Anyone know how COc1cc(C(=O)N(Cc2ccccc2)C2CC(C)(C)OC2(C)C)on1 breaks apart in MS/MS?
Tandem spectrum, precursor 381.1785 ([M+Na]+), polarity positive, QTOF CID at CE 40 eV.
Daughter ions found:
strong (>30%): 93.070 138.093
medium (5-30%): 86.098 165.069 168.104
weak (<5%): 149.059 196.108
